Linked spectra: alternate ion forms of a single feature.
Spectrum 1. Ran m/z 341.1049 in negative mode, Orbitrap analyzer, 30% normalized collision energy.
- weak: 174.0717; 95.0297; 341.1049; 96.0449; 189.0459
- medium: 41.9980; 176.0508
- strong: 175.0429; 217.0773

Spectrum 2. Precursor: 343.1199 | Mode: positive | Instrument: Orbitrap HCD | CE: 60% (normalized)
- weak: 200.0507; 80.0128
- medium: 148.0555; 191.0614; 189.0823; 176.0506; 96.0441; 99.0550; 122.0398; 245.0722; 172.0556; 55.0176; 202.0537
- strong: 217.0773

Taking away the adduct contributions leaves 342.1122 from 341.1049 as [M-H]-, 342.1126 from 343.1199 as [M+H]+.
{"formula": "C17H15FN4O3", "fragments": "from the [M+H]+ precursor, 245.0722 C13H10FN2O2+; 217.0773 C12H10FN2O+; 191.0614 C10H8FN2O+; 189.0823 C11H10FN2+; 99.0550 C4H7N2O+", "smiles": "Cc1cc(NC(=O)C(C)n2nc(-c3ccc(F)cc3)ccc2=O)on1"}
